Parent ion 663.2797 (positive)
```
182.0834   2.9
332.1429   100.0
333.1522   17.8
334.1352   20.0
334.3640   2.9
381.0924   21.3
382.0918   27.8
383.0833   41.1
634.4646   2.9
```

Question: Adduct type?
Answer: [2M+H]+
Question: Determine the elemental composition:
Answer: C17H21N3O2S
Question: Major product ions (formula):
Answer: 332.1429 C17H22N3O2S+
Question: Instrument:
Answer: Bruker timsTOF Pro 2
Question: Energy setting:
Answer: 20 eV
Question: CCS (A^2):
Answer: 250.8
